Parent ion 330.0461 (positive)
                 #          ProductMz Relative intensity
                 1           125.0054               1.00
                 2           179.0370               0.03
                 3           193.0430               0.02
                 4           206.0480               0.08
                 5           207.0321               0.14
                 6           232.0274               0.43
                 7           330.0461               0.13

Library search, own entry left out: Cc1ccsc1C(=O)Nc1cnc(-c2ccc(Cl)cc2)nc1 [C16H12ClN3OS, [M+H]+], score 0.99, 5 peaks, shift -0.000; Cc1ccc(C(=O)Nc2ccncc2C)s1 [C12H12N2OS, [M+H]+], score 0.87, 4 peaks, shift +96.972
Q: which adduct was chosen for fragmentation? [M+H]+
What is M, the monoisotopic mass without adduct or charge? 329.0390
Formulas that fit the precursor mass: C16H12ClN3OS (-0.4 ppm), C12H2F3N9 (+0.9 ppm), C10H17Cl2F4NS (-2.0 ppm), C13H13ClFN3O2S (-3.9 ppm), C18H13Cl2NO (+4.3 ppm); 41 CHNOPSFCl formulas within 5 ppm
Elemental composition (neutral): C16H12ClN3OS
Structural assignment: Cc1ccc(C(=O)Nc2cnc(-c3cccc(Cl)c3)nc2)s1
Which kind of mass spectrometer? Orbitrap ID-X
CE: NCE 45%
